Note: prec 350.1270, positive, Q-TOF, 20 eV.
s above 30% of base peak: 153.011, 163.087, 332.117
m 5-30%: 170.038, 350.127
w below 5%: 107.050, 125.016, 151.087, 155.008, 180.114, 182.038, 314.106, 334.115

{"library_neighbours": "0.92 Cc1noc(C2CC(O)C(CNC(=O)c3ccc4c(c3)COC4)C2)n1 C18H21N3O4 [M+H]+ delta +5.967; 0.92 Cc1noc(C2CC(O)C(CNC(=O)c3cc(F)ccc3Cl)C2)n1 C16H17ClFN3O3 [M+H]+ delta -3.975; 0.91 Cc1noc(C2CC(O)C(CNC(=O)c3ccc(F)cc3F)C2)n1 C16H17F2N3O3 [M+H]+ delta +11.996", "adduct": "[M+H]+", "neutral_mass": "349.1193", "formula": "C17H20ClN3O3", "precursor_ion": "C17H21ClN3O3+", "fragments": "332.117 C17H19ClN3O2+; 170.038 C8H9ClNO+; 163.087 C9H11N2O+; 153.011 C8H6ClO+", "neutral_losses": "H2O (water) to 332.117", "smiles": "Cc1cc(Cl)cc(C(=O)NCC2CC(c3nc(C)no3)CC2O)c1"}
